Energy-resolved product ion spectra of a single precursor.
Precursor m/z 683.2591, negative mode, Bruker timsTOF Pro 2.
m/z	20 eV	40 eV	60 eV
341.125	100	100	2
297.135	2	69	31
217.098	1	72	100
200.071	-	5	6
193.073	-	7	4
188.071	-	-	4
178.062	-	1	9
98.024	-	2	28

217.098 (C12H13N2O2-) becomes the base peak at high energy, while 341.125 (C17H17N4O4-) holds that role at low energy.
Selected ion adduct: [2M-H]-. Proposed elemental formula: C17H18N4O4. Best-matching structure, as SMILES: O=C(O)Cn1ccc(NC(=O)C2CC(=O)N(Cc3ccccc3)C2)n1.
